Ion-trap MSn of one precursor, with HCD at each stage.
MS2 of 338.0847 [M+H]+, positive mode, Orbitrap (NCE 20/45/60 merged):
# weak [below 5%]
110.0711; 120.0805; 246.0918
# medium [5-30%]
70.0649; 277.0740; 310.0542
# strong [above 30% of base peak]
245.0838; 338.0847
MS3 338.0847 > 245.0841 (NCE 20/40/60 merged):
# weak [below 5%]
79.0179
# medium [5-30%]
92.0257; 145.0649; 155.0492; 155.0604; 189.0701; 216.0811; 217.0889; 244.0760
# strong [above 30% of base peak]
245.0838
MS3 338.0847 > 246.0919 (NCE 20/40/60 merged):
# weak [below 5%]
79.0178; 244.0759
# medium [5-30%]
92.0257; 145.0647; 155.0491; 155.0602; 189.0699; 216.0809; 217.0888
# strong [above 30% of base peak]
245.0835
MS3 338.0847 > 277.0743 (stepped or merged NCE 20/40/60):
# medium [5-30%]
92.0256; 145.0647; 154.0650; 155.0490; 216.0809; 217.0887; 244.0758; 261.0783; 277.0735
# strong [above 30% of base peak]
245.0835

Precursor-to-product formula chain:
C19H16NO3S+ -(C2H5O2S)-> C17H11NO+
C19H16NO3S+ -(C2H4O2S)-> C17H12NO+
1. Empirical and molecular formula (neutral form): C19H15NO3S
2. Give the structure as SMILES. CCS(=O)(=O)c1ccc2oc(-c3ccc4ccccc4c3)nc2c1
3. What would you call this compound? Ezutromid
